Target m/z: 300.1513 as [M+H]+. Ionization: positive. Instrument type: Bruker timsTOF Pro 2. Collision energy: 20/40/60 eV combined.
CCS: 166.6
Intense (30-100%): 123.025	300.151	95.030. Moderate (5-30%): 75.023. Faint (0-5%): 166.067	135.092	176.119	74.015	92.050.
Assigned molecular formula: C17H18FN3O
SMILES: Cc1cccc(N2CCN(C(=O)c3ccc(F)cc3)CC2)n1
Proposed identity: 1-(4-fluorobenzoyl)-4-(6-methylpyridin-2-yl)piperazine
